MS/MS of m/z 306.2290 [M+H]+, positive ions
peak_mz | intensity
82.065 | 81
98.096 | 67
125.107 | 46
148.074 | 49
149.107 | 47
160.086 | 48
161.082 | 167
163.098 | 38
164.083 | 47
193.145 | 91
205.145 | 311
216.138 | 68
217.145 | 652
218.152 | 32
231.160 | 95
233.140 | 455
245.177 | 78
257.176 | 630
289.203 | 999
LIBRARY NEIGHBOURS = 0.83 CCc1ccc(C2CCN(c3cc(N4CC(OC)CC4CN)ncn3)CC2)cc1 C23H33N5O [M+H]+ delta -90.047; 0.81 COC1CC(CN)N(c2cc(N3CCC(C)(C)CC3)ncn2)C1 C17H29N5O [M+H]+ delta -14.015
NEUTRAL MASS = 305.2216
FORMULA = C16H27N5O
FRAGMENTS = 289.203 C16H25N4O+, 257.176 C15H21N4+, 233.140 C12H17N4O+, 217.145 C12H17N4+, 205.145 C11H17N4+
GROUPS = methoxy; primary amine; piperidine; pyrrolidine; pyrimidine
SMILES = COC1CC(CN)N(c2cc(N3CCC(C)CC3)ncn2)C1
INSTRUMENT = Orbitrap ID-X
COLLISION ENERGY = 60% (normalized)
